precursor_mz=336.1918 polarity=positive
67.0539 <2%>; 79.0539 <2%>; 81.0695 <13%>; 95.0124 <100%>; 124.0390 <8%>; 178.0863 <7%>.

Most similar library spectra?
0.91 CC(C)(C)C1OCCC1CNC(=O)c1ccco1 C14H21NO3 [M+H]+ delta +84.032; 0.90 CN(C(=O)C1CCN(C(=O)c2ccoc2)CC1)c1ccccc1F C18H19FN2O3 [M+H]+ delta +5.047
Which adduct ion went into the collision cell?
[M+H]+
Empirical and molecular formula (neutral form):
C17H25N3O4
Give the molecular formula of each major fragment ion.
178.0863 C10H12NO2+; 124.0390 C6H6NO2+; 95.0124 C5H3O2+; 81.0695 C6H9+
rdbe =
7
Top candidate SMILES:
O=C(NC1CCC(O)CC1)NC1CCN(C(=O)c2ccco2)CC1
Instrument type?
Orbitrap ID-X
Which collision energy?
NCE 60
